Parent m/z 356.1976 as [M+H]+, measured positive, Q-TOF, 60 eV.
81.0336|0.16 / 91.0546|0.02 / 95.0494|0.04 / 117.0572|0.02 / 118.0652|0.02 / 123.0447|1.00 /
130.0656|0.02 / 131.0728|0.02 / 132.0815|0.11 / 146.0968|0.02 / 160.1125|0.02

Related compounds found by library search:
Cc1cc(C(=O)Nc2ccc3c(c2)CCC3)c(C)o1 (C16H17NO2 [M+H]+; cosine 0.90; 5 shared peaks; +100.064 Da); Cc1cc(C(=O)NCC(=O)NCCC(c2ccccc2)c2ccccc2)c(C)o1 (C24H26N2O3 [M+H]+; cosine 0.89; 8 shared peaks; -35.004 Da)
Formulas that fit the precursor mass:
C13H31ClN5O2P (-0.2 ppm), C20H25N3O3 (+2.1 ppm), C18H30NO4P (-2.6 ppm); 42 CHNOPSFCl formulas within 10 ppm
Which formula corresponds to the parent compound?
C20H25N3O3
Deduced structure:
Cc1cc(C(=O)NCC(=O)NCCN2CCCc3ccccc32)c(C)o1
